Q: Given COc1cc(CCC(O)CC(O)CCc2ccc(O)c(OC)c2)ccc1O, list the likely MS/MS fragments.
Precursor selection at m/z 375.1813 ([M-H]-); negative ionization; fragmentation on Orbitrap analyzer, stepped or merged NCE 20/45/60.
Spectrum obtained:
109.0291 6 "C6H5O2-" / 121.0291 8 "C7H5O2-" / 122.0369 5 "C7H6O2-" / 134.0369 3 "C8H6O2-" / 135.0448 35 "C8H7O2-" / 136.0526 3 "C8H8O2-" / 149.0604 3 "C9H9O2-" / 162.0681 3 "C10H10O2-" / 164.0475 2 "C9H8O3-" / 165.0552 4 "C9H9O3-" / 179.0708 3 "C10H11O3-" / 375.1794 100 "C21H27O6-"
